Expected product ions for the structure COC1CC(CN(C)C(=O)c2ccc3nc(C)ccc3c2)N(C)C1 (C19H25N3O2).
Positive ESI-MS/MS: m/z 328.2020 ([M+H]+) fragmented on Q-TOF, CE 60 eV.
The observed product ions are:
[
[82.066,71] C5H8N+
[94.066,93] C6H8N+
[96.081,106] C6H10N+
[115.054,999]
[128.107,64] C7H14NO+
[141.057,48] C10H7N+
[142.066,806] C10H8N+
[170.061,235] C11H8NO+
]
Ion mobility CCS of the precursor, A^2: 182.9
